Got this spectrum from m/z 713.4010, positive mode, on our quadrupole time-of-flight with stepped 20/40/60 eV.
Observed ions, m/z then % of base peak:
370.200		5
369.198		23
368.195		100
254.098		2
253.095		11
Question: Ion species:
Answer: [2M+Na]+
Question: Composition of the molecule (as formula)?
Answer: C19H27N3O3
Question: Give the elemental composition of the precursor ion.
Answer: C38H54N6NaO6+
Question: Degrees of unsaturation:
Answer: 8
Question: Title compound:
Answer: 2,6-dimethyl-N-({2-[(2-oxopyrrolidin-1-yl)methyl]phenyl}methyl)morpholine-4-carboxamide
Question: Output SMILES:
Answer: CC1CN(C(=O)NCc2ccccc2CN2CCCC2=O)CC(C)O1
